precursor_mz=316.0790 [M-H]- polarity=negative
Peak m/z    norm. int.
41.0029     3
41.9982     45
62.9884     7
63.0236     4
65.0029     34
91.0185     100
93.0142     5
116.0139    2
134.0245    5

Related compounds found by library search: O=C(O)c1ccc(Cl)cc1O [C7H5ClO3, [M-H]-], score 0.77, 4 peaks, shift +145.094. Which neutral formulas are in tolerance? C17H13F2NO3 (-0.2 ppm), C11H15N3O8 (+1.1 ppm), C12H19N3O3S2 (-1.6 ppm), C14H14F3NO4 (-3.8 ppm), C10H20ClNO8 (-4.6 ppm); 31 CHNOPSFCl formulas within 5 ppm. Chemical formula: C17H13F2NO3. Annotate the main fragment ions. 91.0185 C6H3O-; 65.0029 C4HO-; 41.9982 CNO-. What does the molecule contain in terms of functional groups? amide; benzene ring. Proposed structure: C1(F)(F)Oc2ccc(C(=O)NC3Cc4ccccc4C3)cc2O1. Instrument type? Orbitrap ID-X. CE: 60% (normalized).
